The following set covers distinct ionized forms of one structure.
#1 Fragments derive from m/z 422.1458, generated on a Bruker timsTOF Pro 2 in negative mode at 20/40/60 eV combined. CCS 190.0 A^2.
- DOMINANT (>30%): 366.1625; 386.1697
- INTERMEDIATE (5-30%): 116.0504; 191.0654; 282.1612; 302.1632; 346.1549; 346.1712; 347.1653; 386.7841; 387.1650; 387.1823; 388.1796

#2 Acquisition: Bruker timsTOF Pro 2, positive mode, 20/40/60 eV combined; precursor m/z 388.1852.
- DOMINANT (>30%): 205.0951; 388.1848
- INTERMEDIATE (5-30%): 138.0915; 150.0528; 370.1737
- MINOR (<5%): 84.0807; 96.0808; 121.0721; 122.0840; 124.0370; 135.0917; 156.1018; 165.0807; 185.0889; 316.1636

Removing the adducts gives 387.1764 from 422.1458 as [M+Cl]-; 387.1779 from 388.1852 as [M+H]+.
Proposed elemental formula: C18H24F3N3O3. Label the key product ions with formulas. from the [M+Cl]- precursor, 386.1697 C18H23F3N3O3-, 366.1625 C18H22F2N3O3-, 347.1653 C18H22FN3O3-, 282.1612 C17H20N3O-, 116.0504 C8H6N-. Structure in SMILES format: Cc1nn(CC(F)(F)F)c(C)c1C(C)C(=O)N1CCCC2(CC2C(=O)O)C1.
